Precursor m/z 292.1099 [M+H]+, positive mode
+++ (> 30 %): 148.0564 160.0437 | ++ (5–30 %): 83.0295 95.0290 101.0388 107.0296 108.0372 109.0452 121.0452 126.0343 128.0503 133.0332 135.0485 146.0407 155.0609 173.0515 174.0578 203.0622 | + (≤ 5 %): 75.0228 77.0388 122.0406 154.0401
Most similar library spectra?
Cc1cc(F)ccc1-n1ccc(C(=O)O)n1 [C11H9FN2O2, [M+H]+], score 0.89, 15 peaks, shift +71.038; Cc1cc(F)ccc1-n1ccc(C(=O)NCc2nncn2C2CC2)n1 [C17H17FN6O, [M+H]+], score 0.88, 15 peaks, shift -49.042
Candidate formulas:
C14H14FN3O3 (+2.4 ppm), C14H17N3O2S (-5.2 ppm), C10H20ClF2NO4 (-7.8 ppm), C9H17N5O4S (+8.6 ppm); 36 CHNOPSFCl formulas within 10 ppm
Formula:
C14H14FN3O3
Key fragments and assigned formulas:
203.0622 C11H8FN2O+; 173.0515 C10H6FN2+; 160.0437 C9H5FN2+; 146.0407 C9H5FN+; 109.0452 C7H6F+; 108.0372 C7H5F+; 107.0296 C7H4F+; 95.0290 C6H4F+
Which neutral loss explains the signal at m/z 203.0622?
C3H7NO2
Annotated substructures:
carboxylic acid; amide; benzene ring; pyrazole; aryl fluoride
Proposed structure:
Cc1cc(F)ccc1-n1ccc(C(=O)N(C)CC(=O)O)n1
Which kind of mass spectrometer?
Bruker timsTOF Pro 2
Which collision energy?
60 eV
Collision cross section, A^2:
164.8
